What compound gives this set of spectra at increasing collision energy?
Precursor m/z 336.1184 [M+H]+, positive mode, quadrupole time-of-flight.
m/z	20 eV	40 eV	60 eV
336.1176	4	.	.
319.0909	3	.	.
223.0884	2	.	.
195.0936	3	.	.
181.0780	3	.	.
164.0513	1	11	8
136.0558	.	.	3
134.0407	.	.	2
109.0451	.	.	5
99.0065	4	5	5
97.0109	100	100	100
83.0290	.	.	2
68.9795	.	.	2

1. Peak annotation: 164.0513 C9H7FNO+; 97.0109 C5H5S+
2. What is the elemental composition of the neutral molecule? C16H18FN3O2S
3. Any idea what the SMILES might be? O=C(CNc1cc(C)c(F)cc1C(N)=O)N(C)Cc1cccs1
